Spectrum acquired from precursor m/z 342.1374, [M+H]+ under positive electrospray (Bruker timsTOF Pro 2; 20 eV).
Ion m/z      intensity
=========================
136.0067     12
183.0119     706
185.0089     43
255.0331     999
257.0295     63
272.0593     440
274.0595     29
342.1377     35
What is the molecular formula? C16H23NO5S. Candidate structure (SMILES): CCC(C)(C)NC(=O)CCS(=O)(=O)c1ccc2c(c1)OCCO2. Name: 3-(2,3-dihydro-1,4-benzodioxine-6-sulfonyl)-N-(2-methylbutan-2-yl)propanamide.
